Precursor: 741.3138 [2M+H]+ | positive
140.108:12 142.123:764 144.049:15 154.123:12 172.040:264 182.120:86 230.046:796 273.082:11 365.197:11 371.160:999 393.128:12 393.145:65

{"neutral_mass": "370.1529", "formula": "C20H22N2O5", "smiles": "O=C(OCC(=O)N1CCOC2CCCCC21)c1cc2ccccc2c(=O)[nH]1", "name": "2-(octahydro-2H-1,4-benzoxazin-4-yl)-2-oxoethyl 1-oxo-1,2-dihydroisoquinoline-3-carboxylate", "instrument": "Bruker timsTOF Pro 2", "collision_energy": "40 eV", "ccs": "266.3"}
